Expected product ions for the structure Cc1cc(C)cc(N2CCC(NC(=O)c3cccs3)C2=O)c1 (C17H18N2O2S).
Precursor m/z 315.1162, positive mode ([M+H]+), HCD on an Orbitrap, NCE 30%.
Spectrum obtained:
110.9900|100.0 C5H3OS+
134.0966|3.4 C9H12N+
146.0602|7.1 C9H8NO+
160.1123|2.6 C11H14N+
188.1072|92.7 C12H14NO+
269.1110|2.7 C16H17N2S+
297.1059|4.9 C17H17N2OS+
315.1163|4.3 C17H19N2O2S+
